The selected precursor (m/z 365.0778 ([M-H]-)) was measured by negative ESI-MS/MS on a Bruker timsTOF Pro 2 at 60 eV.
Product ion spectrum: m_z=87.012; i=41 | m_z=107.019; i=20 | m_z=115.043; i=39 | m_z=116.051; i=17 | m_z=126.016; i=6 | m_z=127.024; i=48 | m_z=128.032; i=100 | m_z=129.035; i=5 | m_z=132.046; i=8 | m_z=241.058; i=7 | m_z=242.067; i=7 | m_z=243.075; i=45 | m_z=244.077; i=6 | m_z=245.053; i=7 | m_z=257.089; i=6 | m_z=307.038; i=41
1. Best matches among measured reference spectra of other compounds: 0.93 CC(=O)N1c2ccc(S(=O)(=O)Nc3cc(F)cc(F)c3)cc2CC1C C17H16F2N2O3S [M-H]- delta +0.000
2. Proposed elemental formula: C17H16F2N2O3S
3. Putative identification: 1-acetyl-N-(3,4-difluorophenyl)-2-methyl-2,3-dihydro-1H-indole-5-sulfonamide
4. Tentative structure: CC(=O)N1c2ccc(S(=O)(=O)Nc3ccc(F)c(F)c3)cc2CC1C
